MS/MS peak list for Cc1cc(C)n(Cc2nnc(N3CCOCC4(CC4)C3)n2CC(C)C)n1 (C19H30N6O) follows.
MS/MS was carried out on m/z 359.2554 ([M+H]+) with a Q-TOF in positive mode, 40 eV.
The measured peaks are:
- +++ >30%: 207.1243 [C10H15N4O+]; 179.0930 [C8H11N4O+]; 123.0668; 97.0765 [C5H9N2+]
- ++ 5-30%: 219.1356 [C10H15N6+]; 303.1930 [C15H23N6O+]; 163.0976 [C8H11N4+]; 108.0814 [C7H10N+]; 125.0805; 135.0919
